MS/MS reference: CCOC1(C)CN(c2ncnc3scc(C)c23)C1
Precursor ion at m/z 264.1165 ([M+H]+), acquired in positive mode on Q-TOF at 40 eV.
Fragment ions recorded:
178.044=1.000
151.033=0.135
149.018=0.073
124.022=0.045
Ion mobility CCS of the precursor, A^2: 159.1
